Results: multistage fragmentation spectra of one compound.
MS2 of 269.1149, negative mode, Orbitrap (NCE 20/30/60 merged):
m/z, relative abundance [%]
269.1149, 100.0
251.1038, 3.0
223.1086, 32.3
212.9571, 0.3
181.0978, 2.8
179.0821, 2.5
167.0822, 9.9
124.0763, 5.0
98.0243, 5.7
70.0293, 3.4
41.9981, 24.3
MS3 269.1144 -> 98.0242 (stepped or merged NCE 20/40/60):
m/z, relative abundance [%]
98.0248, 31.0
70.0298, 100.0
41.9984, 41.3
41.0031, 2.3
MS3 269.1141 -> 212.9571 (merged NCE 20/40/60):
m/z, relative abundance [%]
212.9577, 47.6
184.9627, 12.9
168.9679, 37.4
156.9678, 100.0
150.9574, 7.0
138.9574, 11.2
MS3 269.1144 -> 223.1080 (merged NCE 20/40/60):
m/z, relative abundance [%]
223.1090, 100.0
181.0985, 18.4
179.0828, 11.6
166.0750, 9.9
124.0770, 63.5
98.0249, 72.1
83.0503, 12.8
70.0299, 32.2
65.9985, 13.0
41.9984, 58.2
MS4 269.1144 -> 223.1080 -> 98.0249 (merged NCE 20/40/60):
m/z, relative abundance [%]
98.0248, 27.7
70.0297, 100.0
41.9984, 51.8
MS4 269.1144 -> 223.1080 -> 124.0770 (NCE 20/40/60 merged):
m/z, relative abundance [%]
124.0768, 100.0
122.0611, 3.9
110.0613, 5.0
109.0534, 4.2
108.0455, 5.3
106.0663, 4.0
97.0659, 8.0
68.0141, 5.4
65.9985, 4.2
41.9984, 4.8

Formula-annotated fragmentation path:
C12H17N2O5- -(C8H13NO3)-> C4H4NO2-
C12H17N2O5- -(CH2O2)-> C11H15N2O3- -(C7H11NO)-> C4H4NO2-
C12H17N2O5- -(CH2O2)-> C11H15N2O3- -(C4H5NO2)-> C7H10NO-
{"adduct": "[M-H]-", "formula": "C12H18N2O5", "smiles": "Cc1noc(C(C)C)c1C(=O)NCC(C)(O)C(=O)O"}
